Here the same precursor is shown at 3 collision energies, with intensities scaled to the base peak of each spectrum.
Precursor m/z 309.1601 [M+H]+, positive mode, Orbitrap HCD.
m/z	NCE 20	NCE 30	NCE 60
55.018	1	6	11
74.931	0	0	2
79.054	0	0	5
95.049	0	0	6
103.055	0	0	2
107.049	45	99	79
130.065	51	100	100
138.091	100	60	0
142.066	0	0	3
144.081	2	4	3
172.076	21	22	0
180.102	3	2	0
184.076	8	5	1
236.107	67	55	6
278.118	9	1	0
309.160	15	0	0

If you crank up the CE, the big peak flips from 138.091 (C8H12NO+) to 130.065 (C9H8N+).
fragments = 172.076 C11H10NO+; 138.091 C8H12NO+; 130.065 C9H8N+; 107.049 C7H7O+; 55.018 C3H3O+
formula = C19H20N2O2
smiles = CN(Cc1cccc(O)c1)C(=O)CCc1c[nH]c2ccccc12
